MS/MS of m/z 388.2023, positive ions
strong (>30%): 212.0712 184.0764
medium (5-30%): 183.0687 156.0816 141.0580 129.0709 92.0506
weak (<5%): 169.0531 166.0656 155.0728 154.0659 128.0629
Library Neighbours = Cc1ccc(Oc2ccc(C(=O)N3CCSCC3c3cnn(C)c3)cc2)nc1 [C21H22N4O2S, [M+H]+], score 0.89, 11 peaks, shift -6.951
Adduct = [M+H]+
Formula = C24H25N3O2
Fragments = 212.0712 C13H10NO2+, 184.0764 C12H10NO+, 92.0506 C6H6N+
Groups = amide, tertiary amine, benzene ring, pyridine, piperazine
Smiles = Cc1ccnc(Oc2ccc(C(=O)N3CCN(C)CC3c3ccccc3)cc2)c1
Instrument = Bruker timsTOF Pro 2
Collision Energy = 60 eV
Ccs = 206.7
